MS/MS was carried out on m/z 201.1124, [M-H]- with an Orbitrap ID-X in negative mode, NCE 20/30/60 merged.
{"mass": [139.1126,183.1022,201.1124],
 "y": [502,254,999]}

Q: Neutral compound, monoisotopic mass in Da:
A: 202.1205
Q: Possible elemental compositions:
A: C11H19FS (+2.6 ppm), C10H18O4 (-4.1 ppm)
Q: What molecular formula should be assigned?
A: C10H18O4
Q: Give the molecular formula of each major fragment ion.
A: 183.1022 C10H15O3-; 139.1126 C9H15O-
Q: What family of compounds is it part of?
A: Fatty acids and conjugates
Q: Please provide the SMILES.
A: C(CCCCC(=O)O)CCCC(=O)O
Q: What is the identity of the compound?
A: sebacic acid
